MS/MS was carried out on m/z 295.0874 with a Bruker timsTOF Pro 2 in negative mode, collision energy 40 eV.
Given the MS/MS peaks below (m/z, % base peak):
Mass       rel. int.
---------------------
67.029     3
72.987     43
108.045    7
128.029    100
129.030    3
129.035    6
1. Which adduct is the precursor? [M-H]-
2. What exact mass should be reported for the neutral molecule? 296.0943
3. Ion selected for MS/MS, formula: C12H15N4O3S-
4. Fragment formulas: 128.029 C4H6N3S-, 108.045 C6H6NO-, 67.029 C3H3N2-
5. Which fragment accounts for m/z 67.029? C3H3N2-
6. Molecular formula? C12H16N4O3S
7. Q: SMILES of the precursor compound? n1nc(NC(=O)NC(COC)c2ccco2)sc1CC
